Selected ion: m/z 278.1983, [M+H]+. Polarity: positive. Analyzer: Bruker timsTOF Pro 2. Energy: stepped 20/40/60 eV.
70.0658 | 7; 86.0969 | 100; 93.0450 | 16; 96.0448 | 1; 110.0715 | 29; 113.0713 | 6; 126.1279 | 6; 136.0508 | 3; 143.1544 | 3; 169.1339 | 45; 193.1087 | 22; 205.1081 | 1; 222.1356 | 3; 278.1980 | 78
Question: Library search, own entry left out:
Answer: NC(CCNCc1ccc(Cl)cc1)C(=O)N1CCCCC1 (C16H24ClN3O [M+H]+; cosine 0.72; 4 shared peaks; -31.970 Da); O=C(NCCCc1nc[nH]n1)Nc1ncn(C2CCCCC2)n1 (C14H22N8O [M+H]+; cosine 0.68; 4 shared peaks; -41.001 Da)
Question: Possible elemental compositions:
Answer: C14H23N5O (+2.8 ppm), C12H28N3O2P (-3.2 ppm), C13H28ClN3O (-3.8 ppm), C13H27NO5 (+7.6 ppm), C11H27N5OS (-9.4 ppm); 7 CHNOPSFCl formulas within 10 ppm
Question: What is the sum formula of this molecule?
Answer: C14H23N5O
Question: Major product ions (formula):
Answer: 169.1339 C9H17N2O+, 110.0715 C5H8N3+, 86.0969 C5H12N+
Question: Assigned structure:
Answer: CC(C)(C)N1CCC1CNC(=O)NCc1cnccn1
